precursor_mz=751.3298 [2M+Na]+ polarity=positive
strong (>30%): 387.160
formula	C21H21FN4O
instrument	Bruker timsTOF Pro 2
collision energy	20 eV
ccs	283.2
